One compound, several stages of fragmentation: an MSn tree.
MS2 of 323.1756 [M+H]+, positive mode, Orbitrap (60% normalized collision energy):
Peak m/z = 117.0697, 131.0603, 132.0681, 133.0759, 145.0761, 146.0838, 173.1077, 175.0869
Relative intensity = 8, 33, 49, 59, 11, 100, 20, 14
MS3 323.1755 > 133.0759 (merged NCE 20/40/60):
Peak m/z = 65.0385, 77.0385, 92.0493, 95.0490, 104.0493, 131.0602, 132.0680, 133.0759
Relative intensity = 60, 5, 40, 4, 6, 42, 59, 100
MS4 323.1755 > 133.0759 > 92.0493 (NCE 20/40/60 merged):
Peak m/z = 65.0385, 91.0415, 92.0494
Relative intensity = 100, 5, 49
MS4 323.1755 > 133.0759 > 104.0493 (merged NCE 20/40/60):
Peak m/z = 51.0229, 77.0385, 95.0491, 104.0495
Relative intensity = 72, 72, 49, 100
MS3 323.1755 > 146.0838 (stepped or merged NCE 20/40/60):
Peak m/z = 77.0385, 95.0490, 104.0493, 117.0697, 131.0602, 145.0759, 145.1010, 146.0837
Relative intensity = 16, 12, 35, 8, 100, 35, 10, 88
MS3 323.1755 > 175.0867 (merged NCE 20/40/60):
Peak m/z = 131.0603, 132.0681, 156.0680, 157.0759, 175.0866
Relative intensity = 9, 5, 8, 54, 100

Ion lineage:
C20H23N2O2+ -(C12H14O2)-> C8H9N2+ -(C2H3N)-> C6H6N+
C20H23N2O2+ -(C12H14O2)-> C8H9N2+ -(CH3N)-> C7H6N+
C20H23N2O2+ -(C11H13O2)-> C9H10N2+
C20H23N2O2+ -(C10H12O)-> C10H11N2O+
Empirical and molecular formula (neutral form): C20H22N2O2
What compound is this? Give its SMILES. C1Cc2ccc(OCC(O)Cn3c(C)nc4ccccc43)cc2C1
